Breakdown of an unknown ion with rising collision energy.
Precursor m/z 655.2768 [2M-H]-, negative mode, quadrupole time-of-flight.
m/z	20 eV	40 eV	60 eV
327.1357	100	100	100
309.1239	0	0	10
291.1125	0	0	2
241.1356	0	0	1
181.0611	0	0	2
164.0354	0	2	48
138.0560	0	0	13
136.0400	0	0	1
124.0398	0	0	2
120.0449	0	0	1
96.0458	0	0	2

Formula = C18H20N2O4
Smiles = Cc1cc(O)cc(=O)n1CC(=O)NC1c2ccccc2CCC1O
